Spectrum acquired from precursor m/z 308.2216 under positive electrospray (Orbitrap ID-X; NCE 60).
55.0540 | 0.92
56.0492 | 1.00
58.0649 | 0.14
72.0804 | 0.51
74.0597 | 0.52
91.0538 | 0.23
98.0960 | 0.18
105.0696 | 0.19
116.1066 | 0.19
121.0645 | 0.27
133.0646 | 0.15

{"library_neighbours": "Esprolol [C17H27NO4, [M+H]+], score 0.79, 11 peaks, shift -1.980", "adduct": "[M+H]+", "formula": "C18H29NO3", "fragments": "121.0645 C8H9O+, 74.0597 C3H8NO+, 72.0804 C4H10N+, 56.0492 C3H6N+, 55.0540 C4H7+", "diagnostic_ions": "91.0538 = benzyl/tropylium", "smiles": "CC(C)NCC(O)COc1ccc(CCOCC2CC2)cc1", "name": "Levobetaxolol"}
